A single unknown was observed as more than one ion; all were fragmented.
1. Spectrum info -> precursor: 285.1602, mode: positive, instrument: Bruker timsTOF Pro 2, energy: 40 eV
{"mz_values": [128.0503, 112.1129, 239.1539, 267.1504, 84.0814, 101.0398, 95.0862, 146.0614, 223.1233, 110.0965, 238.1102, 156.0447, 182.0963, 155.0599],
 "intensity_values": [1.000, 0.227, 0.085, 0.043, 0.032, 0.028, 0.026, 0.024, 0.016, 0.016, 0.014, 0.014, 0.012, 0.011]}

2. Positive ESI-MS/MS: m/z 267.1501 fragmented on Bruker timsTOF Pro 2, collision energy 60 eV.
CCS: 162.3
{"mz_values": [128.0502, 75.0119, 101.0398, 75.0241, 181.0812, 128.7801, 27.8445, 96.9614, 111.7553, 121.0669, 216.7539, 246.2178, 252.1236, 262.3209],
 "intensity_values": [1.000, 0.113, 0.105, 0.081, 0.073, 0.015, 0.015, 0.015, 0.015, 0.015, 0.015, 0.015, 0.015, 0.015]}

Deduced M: 284.1529 from 285.1602 as [M+H]+, 284.1534 from 267.1501 as [M+H-H2O]+.
Formula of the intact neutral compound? C17H20N2O2
What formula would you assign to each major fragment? from the [M+H]+ precursor, 267.1504 C17H19N2O+, 239.1539 C16H19N2+, 128.0503 C9H6N+, 112.1129 C7H14N+, 84.0814 C5H10N+
Output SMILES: CC(O)C1CCCCN1C(=O)c1nccc2ccccc12
